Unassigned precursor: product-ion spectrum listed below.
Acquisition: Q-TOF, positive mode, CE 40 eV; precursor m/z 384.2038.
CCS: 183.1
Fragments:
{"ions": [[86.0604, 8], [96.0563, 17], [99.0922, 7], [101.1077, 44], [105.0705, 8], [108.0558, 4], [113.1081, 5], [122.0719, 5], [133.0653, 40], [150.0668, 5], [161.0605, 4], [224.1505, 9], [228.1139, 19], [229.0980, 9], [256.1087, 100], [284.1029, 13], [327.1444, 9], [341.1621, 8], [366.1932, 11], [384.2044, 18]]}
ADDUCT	[M+H]+
FORMULA	C20H25N5O3
SMILES	N(C(=O)C1COc2ccccc2C1)c1cnn(CC(=O)N2CCN(C)CC2)c1
NAME	N-{1-[2-(4-methylpiperazin-1-yl)-2-oxoethyl]-1H-pyrazol-4-yl}-3,4-dihydro-2H-1-benzopyran-3-carboxamide
